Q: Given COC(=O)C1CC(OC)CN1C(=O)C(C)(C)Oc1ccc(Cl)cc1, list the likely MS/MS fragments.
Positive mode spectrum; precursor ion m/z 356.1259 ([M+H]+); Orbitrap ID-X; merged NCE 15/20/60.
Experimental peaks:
abundant (> 30 %) at m/z 168.102 [C9H14NO2+] 228.123 [C11H18NO4+] 69.033 [C4H5O+] 200.128 [C10H18NO3+].
less abundant (5–30 %) at m/z 196.097 [C10H14NO3+] 100.076 [C5H10NO+] 160.097 [C7H14NO3+] 68.049 [C4H6N+] 169.042 [C9H10ClO+] 108.081 [C7H10N+] 140.107 [C8H14NO+] 129.010 [C6H6ClO+] 141.010 356.125 [C17H23ClNO5+] 73.065 [C4H9O+] 114.091 [C6H12NO+] 296.105 [C15H19ClNO3+] 41.039 [C3H5+].
low abundance (≤ 5 %) at m/z 136.076 [C8H10NO+] 82.065 [C5H8N+].
